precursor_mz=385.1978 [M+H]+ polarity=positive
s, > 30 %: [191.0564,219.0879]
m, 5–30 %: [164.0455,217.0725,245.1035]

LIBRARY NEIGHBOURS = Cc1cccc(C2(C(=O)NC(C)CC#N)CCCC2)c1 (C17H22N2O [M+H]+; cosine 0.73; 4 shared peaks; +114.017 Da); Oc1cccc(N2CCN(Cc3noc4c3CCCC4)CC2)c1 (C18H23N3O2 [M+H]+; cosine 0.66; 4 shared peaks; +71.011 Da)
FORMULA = C19H24N6O3
FRAGMENTS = 219.0879 C10H11N4O2+, 217.0725 C10H9N4O2+, 191.0564 C8H7N4O2+
SMILES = c1c(C(=O)O)cnc2c1nc(N1CCC(c3nc(C(C)C)no3)CC1)n2CC
INSTRUMENT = Orbitrap ID-X
COLLISION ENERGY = NCE 60%
